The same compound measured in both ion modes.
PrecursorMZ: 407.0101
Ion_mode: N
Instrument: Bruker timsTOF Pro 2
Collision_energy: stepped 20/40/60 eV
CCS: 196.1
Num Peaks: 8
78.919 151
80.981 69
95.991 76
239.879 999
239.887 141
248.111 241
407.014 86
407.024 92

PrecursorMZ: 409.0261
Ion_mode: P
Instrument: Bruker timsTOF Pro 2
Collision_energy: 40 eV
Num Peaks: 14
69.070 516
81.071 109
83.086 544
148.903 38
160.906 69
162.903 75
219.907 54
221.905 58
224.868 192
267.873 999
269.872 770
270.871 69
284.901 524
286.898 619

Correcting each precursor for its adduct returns 408.0174 from 407.0101 as [M-H]-, 408.0188 from 409.0261 as [M+H]+.
Question: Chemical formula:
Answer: C14H21BrN2O3S2
Question: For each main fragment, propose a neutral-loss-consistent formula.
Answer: from the [M+H]+ precursor, 83.086 C6H11+; 81.071 C6H9+; 69.070 C5H9+
Question: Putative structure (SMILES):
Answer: NS(=O)(=O)c1cc(C(=O)NCC2CCCCCCC2)sc1Br
Question: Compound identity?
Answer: 5-bromo-N-(cyclooctylmethyl)-4-sulfamoylthiophene-2-carboxamide
